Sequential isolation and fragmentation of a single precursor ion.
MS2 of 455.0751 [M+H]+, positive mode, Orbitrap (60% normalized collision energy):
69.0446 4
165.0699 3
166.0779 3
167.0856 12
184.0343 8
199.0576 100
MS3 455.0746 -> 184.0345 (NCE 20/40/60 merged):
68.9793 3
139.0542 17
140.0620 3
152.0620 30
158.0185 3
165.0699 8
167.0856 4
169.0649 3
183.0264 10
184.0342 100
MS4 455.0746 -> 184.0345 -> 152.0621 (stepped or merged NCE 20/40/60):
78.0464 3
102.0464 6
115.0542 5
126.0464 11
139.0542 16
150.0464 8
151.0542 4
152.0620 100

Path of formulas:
C24H21Cl2N2OS+ -(C12H13Cl2N2O)-> C12H8S+ -(S)-> C12H8+
{"formula": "C24H20Cl2N2OS", "smiles": "c1(C(Cn2ccnc2)OCc2ccc(Sc3ccccc3)cc2)ccc(Cl)cc1Cl", "name": "Fenticonazole"}
